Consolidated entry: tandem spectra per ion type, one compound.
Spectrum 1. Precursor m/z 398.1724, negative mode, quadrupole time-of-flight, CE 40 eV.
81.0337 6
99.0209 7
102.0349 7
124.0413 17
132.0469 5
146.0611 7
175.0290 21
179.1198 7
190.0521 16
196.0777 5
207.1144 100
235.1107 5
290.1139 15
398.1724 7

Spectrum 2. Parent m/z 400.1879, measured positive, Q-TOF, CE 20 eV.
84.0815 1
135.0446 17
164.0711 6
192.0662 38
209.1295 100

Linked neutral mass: 399.1797 from 398.1724 as [M-H]-, 399.1806 from 400.1879 as [M+H]+
Formula: C21H25N3O5
Fragments: from the [M+H]+ precursor, 209.1295 C11H17N2O2+, 192.0662 C10H10NO3+, 164.0711 C9H10NO2+, 135.0446 C8H7O2+
Smiles: N(C(=O)c1ccoc1C)C1CCN(C(=O)CNC(=O)c2ccccc2OC)CC1
